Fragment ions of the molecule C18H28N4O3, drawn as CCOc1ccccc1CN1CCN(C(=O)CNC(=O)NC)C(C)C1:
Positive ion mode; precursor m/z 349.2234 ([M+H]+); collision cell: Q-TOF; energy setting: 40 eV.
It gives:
77.0397 (20)(C6H5+) 79.0553 (31)(C6H7+) 91.0548 (670)(C7H7+) 105.0702 (27)(C8H9+) 107.0498 (136)(C7H7O+) 107.0861 (217)(C8H11+) 115.0549 (29)(C9H7+) 117.0704 (58)(C9H9+) 135.0810 (999)(C9H11O+)
Collision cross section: 182.5
